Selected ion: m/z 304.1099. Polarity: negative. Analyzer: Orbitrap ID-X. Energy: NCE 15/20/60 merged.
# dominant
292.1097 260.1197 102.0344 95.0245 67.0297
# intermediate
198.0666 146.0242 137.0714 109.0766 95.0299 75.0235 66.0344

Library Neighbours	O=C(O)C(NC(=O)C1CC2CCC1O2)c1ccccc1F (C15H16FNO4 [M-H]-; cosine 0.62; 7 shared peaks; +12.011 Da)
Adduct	[M-H]-
Candidate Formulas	C12H21Cl2N5 (-0.7 ppm), C15H16FN3O3 (-1.3 ppm), C15H19ClF3N (+4.5 ppm), C10H19N5O4S (+4.6 ppm); 20 CHNOPSFCl formulas within 5 ppm
Formula	C15H16FN3O3
Neutral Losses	CO2 (carbon dioxide) to 260.1197
Smiles	OC(=O)C(NC(=O)c1ccn(C(C)C)n1)c1ccccc1F
